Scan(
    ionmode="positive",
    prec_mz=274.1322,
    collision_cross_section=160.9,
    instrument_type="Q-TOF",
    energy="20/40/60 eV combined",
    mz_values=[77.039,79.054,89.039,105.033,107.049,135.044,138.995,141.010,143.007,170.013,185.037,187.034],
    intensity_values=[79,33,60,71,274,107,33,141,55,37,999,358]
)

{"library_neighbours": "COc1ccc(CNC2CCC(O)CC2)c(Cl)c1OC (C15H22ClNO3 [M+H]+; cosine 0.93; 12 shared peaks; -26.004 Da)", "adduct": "[M+H]+", "neutral_mass": "273.1244", "candidate_formulas": "C7H17F2N5O4 (+0.2 ppm), C12H20ClN3O2 (+1.9 ppm), C9H21ClFN3O3 (-2.3 ppm); 15 CHNOPSFCl formulas within 10 ppm", "formula": "C12H20ClN3O2", "diagnostic_ions": "107.049 = hydroxybenzyl; 77.039 = phenyl", "smiles": "COc1ccc(CNC(CN)CN)c(Cl)c1OC"}
